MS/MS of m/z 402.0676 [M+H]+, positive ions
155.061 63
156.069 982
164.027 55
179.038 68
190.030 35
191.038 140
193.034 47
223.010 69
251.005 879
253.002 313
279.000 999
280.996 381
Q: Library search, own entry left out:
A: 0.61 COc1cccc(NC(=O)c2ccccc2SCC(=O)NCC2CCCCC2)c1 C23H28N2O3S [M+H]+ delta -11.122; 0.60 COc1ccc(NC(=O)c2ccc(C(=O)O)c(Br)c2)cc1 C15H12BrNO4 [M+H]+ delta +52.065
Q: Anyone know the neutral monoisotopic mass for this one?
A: 401.0601
Q: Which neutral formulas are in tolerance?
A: C19H16ClN3O3S (+0.6 ppm), C15H6F3N9O2 (+1.7 ppm), C14H13F6N3O2S (-7.3 ppm), C9H19ClF3N5O3S2 (+8.3 ppm), C17H15F3NO5P (-9.2 ppm); 212 CHNOPSFCl formulas within 10 ppm
Q: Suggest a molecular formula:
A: C19H16ClN3O3S
Q: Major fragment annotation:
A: 279.000 C12H8ClN2O2S+; 251.005 C11H8ClN2OS+; 223.010 C10H8ClN2S+; 179.038 C9H8ClN2+; 155.061 C10H7N2+
Q: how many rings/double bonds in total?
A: 13
Q: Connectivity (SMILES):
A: COc1cccc(NC(=O)CSc2nccn(-c3cccc(Cl)c3)c2=O)c1
Q: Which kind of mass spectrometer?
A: Bruker timsTOF Pro 2
Q: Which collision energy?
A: stepped 20/40/60 eV
Q: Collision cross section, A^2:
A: 199.3
